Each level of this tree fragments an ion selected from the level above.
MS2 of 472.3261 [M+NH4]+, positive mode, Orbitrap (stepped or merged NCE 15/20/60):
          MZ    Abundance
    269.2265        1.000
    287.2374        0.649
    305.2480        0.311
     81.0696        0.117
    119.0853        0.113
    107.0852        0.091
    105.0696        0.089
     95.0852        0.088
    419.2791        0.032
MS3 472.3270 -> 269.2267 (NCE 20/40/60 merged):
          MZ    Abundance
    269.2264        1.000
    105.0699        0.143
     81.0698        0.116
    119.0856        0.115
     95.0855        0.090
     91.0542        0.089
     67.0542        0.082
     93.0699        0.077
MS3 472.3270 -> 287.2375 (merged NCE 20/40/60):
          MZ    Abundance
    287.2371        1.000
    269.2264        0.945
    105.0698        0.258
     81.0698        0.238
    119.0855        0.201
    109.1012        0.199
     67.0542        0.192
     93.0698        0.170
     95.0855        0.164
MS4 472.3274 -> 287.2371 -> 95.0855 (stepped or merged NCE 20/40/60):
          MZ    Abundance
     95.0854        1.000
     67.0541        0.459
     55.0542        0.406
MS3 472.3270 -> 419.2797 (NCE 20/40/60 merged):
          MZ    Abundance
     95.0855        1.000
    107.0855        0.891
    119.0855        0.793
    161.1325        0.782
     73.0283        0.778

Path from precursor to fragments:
C25H46NO7+ -(C5H17NO7)-> C20H29+
C25H46NO7+ -(C5H15NO6)-> C20H31O+ -(C13H20O)-> C7H11+
C25H46NO7+ -(H7NO2)-> C25H39O5+
{"formula": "C25H42O7", "class": "Prenol lipids / Diterpenoids", "smiles": "C=C1C(OC2OCC(O)C(O)C2O)CC2C(C)(C)C(O)CCC2(C)C1CCC(C)=CCO"}
